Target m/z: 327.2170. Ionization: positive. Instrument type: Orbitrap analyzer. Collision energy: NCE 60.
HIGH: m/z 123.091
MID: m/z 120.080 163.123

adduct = [M+H]+
neutral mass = 326.2107
formula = C19H26N4O
smiles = Cc1n[nH]c(C)c1C(C)CC(=O)N1CCN(c2ccccc2)CC1
